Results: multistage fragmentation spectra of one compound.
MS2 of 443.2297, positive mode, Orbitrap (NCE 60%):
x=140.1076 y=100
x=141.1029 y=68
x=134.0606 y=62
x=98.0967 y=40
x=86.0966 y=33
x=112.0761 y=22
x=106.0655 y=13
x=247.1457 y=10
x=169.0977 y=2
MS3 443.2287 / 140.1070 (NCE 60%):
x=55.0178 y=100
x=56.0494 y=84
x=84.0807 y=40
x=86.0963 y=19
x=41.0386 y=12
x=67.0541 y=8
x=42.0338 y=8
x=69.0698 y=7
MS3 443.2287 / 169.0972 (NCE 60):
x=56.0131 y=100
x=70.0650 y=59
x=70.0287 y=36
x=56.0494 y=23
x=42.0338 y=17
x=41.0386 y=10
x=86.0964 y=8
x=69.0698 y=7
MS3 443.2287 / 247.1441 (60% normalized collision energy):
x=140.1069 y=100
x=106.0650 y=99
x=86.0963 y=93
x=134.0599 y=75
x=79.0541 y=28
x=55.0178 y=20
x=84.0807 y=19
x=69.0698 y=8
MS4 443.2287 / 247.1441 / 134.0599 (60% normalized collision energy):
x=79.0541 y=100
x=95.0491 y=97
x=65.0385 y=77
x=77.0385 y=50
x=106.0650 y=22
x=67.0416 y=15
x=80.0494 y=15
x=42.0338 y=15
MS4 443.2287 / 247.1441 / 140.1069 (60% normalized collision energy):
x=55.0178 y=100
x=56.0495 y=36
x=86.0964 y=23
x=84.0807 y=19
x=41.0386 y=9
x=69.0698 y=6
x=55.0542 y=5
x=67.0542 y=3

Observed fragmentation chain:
C23H31N4O5+, minus C15H17N3O4 gives C8H14NO+
C23H31N4O5+, minus C15H18N2O3 gives C8H13N2O2+
C23H31N4O5+, minus C9H12N2O3 gives C14H19N2O2+, minus C6H11NO gives C8H8NO+
C23H31N4O5+, minus C9H12N2O3 gives C14H19N2O2+, minus C6H5NO gives C8H14NO+
Ionization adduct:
[M+H]+
Formula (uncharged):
C23H30N4O5
Proposed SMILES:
CCC1(CC)NC(=O)N(CC(=O)N2CC(C(=O)N3CCCCC3)Oc3ccccc32)C1=O
